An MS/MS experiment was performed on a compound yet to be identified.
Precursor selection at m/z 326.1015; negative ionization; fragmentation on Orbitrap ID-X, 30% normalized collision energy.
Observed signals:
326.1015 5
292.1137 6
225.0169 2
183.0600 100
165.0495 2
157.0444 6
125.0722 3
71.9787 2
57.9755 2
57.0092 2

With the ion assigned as [M-H]-, the free molecule has mass 326.1015 + 1.0073 = 327.1088.
Candidate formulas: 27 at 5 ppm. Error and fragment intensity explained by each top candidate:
C11H22FN3O3S2 +0.4 ppm, 96%
C9H16F3N7OS -0.4 ppm, 98%
C8H18ClF4N5O2 +0.8 ppm, 86%
C10H21N3O7S -3.8 ppm, 91%
C14H21N3O2S2 +3.8 ppm, 100%
Top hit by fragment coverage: C14H21N3O2S2 [+3.8 ppm, RDBE 6]
Observed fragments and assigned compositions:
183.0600 C8H11N2OS-, loss of C6H9NOS
157.0444 C6H9N2OS-, loss of C8H11NOS
Fragment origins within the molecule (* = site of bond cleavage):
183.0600 *NNC(=O)c1csc(C)c1CC
157.0444 *NC(=S)NCC1CCCO1
Verdict: CCc1c(C(=O)NNC(=S)NCC2CCCO2)csc1C (formula C14H21N3O2S2).
